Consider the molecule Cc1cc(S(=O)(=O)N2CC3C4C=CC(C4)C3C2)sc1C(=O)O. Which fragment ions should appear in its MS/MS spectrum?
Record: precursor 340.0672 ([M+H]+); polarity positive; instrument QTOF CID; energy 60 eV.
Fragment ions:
68.9801   122
77.0395   106 C6H5+
79.0551   154 C6H7+
85.0113   96 C4H5S+
94.0659   242
94.9958   1000 C5H3S+
106.0658   397 C7H8N+
113.0062   116 C5H5OS+
CCS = 171.3
